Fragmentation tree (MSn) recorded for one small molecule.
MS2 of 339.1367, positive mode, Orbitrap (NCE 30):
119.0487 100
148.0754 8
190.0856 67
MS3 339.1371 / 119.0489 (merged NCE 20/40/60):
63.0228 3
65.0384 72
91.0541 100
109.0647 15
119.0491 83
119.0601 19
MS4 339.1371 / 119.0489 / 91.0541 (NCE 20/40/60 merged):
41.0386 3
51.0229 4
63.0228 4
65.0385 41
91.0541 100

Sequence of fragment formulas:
C16H23N2O4S+, minus C8H16N2O3S gives C8H7O+, minus CO gives C7H7+
Which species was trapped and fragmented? [M+H]+. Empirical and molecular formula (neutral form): C16H22N2O4S. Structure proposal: CSCCC(NC(=O)CCNC(=O)c1ccc(C)cc1)C(=O)O.
